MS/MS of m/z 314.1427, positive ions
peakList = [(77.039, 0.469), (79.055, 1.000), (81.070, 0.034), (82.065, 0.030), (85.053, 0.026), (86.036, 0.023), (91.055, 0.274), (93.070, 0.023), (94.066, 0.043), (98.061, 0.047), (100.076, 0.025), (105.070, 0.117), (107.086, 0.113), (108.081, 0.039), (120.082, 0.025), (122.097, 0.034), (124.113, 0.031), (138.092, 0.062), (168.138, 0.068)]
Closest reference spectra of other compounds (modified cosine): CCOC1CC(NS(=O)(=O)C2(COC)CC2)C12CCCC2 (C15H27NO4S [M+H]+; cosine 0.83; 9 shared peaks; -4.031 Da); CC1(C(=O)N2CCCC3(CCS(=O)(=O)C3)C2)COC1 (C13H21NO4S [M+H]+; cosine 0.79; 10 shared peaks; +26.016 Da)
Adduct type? [M+H]+
Monoisotopic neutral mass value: 313.1348
Which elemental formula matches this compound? C15H23NO4S
Can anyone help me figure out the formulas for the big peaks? 107.086 C8H11+, 105.070 C8H9+, 91.055 C7H7+, 79.055 C6H7+, 77.039 C6H5+
Structural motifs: amide; sulfone; morpholine
Which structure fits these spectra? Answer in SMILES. O=C(CS(=O)(=O)C1CC1)N1CCOC2(CC3CCC2C3)C1
Instrument: Bruker timsTOF Pro 2
Energy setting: 60 eV
Collision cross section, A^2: 169.2
